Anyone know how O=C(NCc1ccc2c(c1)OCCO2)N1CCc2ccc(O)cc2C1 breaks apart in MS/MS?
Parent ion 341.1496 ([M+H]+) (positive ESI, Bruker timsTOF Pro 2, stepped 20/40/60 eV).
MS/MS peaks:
above 30% of base peak: 149.0604, 176.0714
5-30%: 77.0388, 123.0445, 158.0607, 341.1503
Ion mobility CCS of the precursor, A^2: 185.0
